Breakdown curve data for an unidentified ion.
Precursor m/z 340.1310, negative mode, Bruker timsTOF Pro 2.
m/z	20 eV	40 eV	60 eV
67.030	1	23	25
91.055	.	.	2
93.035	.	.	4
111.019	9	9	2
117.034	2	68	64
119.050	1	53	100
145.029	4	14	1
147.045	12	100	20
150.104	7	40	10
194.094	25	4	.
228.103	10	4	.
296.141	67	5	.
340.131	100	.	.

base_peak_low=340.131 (C18H18N3O4-); base_peak_high=119.050 (C8H7O-)
{"adduct": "[M-H]-", "formula": "C18H19N3O4", "smiles": "O=C(O)c1cnn(C2CCN(C(=O)C3COc4ccccc43)CC2)c1"}
